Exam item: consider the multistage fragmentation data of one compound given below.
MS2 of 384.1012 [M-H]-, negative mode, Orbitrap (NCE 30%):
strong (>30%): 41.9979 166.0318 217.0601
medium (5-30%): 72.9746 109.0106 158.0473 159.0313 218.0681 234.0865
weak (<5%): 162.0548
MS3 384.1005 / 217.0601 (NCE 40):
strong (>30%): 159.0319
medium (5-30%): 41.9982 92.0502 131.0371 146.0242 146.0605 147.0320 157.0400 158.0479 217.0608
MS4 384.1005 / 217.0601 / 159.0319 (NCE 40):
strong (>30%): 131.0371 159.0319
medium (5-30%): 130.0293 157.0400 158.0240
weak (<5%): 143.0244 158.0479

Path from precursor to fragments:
C19H18N3O4S-, minus C8H9NOS gives C11H9N2O3-, minus C2H4NO gives C9H5NO2-
Q: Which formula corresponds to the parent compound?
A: C19H19N3O4S
Q: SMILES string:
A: COc1cccc(N2CC(=O)N(NC(=O)CSc3ccccc3)CC2=O)c1
Q: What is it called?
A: N-[4-(3-methoxyphenyl)-2,5-dioxo-1-piperazinyl]-2-(phenylsulfanyl)acetamide
